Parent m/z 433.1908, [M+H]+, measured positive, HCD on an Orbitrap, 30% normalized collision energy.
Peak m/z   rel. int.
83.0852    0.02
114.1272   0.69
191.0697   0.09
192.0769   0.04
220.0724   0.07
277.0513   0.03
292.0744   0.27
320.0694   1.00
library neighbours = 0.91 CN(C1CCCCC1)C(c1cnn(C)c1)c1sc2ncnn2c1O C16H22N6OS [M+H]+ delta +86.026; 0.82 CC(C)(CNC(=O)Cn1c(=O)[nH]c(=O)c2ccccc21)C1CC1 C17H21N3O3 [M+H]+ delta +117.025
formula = C21H28N4O4S
fragments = 320.0694 C14H14N3O4S+, 292.0744 C13H14N3O3S+, 191.0697 C11H11O3+, 114.1272 C7H16N+
smiles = Oc1c(C(c2ccc(OC)c(OC)c2OC)N(C)C2CCCCC2)sc2ncnn12
